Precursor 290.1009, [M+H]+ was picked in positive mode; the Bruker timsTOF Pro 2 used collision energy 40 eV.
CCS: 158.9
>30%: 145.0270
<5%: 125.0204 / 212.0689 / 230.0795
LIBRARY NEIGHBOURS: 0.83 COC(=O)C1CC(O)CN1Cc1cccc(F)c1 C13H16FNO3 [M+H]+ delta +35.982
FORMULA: C13H14F3NO3
FRAGMENTS: 230.0795 C11H11F3NO+; 145.0270 C7H4F3+
GROUPS: ester; alcohol; methoxy; tertiary amine; benzene ring; pyrrolidine; aryl fluoride
SMILES: COC(=O)C1CC(O)CN1Cc1cc(F)c(F)c(F)c1
